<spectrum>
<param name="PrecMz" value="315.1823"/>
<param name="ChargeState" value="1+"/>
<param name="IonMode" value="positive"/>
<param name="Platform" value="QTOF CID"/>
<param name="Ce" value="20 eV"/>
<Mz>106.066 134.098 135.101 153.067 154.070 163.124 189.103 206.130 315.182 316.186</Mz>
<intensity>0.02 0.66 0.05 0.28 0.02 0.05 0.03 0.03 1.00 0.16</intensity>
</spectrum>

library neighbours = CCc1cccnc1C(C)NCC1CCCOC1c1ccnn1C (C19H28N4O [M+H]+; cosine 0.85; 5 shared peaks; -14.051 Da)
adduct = [M+H]+
formula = C17H22N4O2
smiles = Cc1cc(CCNC(=O)N2CC(C)(C)C2c2cccnc2)on1
name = 3,3-dimethyl-N-[2-(3-methyl-1,2-oxazol-5-yl)ethyl]-2-(pyridin-3-yl)azetidine-1-carboxamide
